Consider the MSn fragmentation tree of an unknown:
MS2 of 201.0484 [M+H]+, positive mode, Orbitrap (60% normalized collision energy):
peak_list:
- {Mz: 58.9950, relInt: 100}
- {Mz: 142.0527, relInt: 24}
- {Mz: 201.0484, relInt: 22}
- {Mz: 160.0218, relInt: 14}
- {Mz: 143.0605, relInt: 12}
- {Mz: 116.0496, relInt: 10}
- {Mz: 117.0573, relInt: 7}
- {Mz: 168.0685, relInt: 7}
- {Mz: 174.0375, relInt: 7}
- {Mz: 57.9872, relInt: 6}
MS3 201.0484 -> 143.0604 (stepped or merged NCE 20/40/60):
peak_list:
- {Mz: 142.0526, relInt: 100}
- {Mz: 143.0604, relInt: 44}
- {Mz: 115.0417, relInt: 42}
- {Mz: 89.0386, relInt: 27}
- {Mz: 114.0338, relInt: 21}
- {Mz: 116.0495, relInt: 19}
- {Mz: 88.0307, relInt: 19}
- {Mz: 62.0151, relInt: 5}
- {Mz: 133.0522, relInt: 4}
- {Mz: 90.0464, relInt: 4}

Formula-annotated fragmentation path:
C11H9N2S+ -(C2H2S)-> C9H7N2+
- Give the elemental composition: C11H8N2S
- Is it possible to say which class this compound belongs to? Indoles
- Which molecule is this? Camalexin
- Structure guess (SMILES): c1ccc2c(-c3nccs3)c[nH]c2c1
